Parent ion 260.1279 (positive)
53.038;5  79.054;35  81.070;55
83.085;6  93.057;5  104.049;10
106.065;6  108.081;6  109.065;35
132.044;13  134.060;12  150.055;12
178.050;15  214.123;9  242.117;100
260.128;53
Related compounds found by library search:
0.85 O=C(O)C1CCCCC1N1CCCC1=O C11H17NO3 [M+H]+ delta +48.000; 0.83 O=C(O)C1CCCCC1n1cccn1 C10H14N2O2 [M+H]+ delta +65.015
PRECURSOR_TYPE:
[M+H]+
What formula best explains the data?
C15H17NO3
Identify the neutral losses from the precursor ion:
H2O (water) to 242.117
Please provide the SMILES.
Cc1ccc(NC(=O)C2C3CCCC32)cc1C(=O)O
Instrument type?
Orbitrap ID-X
CE:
stepped or merged NCE 20/30/60
